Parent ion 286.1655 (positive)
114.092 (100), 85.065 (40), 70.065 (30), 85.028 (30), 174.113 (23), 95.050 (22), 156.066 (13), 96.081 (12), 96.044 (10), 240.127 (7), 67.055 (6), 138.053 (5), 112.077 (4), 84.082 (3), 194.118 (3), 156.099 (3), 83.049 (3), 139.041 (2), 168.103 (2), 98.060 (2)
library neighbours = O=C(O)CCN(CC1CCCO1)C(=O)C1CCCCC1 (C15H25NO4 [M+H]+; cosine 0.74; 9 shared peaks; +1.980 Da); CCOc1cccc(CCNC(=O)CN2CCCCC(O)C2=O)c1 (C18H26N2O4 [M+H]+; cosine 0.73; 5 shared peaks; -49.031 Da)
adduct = [M+H]+
formula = C14H23NO5
fragments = 174.113 C8H16NO3+, 156.066 C7H10NO3+, 114.092 C6H12NO+, 96.081 C6H10N+, 95.050 C6H7O+, 85.065 C5H9O+, 85.028 C4H5O2+, 70.065 C4H8N+
smiles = CCOC1CC1C(=O)N(CCC(=O)O)CC1CCCO1
instrument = Bruker timsTOF Pro 2
collision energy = 40 eV
ccs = 164.3
